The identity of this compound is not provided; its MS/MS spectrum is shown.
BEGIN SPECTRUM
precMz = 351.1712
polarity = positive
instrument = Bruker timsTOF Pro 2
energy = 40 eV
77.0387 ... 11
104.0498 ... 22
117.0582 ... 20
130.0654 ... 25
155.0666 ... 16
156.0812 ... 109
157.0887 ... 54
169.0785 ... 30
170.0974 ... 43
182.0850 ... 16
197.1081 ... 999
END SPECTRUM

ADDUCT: [M+H]+
NEUTRAL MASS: 350.1630
PRECURSOR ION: C21H23N2O3+
FORMULA: C21H22N2O3
SMILES: OCCOc1ccccc1OCc1nn(-c2ccccc2)c2c1CCC2
